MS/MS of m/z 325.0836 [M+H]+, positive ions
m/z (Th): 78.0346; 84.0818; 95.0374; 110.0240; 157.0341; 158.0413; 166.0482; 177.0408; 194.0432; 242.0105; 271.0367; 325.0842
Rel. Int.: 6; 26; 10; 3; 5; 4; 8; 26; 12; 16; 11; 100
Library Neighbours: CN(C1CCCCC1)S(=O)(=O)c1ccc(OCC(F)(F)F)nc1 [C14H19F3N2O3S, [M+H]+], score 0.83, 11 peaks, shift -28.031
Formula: C12H15F3N2O3S
Fragments: 271.0367 C8H10F3N2O3S+, 242.0105 C7H7F3NO3S+, 84.0818 C5H10N+
Name: N-cyclobutyl-N-methyl-6-(2,2,2-trifluoroethoxy)pyridine-3-sulfonamide
Smiles: CN(C1CCC1)S(=O)(=O)c1ccc(OCC(F)(F)F)nc1
Instrument: Bruker timsTOF Pro 2
Collision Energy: 20/40/60 eV combined
Ccs: 169.8
